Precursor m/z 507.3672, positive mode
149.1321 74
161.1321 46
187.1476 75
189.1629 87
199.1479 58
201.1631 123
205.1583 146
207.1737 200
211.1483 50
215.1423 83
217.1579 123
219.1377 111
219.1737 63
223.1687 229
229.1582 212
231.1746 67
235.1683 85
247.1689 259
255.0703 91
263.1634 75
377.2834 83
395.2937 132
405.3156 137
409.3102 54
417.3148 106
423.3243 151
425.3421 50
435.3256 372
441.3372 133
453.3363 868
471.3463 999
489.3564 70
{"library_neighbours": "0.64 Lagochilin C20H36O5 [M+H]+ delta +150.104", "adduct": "[M+H]+", "candidate_formulas": "C24H43FN10O (-1.2 ppm), C30H50O6 (-1.6 ppm), C23H47F5N4O2 (-3.9 ppm); 28 CHNOPSFCl formulas within 5 ppm", "formula": "C30H50O6", "class": "Lipids and lipid-like molecules > Prenol lipids", "np_class": "Terpenoids / Triterpenoids / Oleanane triterpenoids", "groups": "alcohol", "smiles": "CC12CC(O)C3(CO)C(CC(C)(C)C(O)C3O)C1=CCC1C3(C)CCC(O)C(C)(CO)C3CCC12C", "reported_from": "Gymnema sylvestre, Camellia sasanqua, among others", "instrument": "Orbitrap ID-X", "collision_energy": "NCE 20%"}
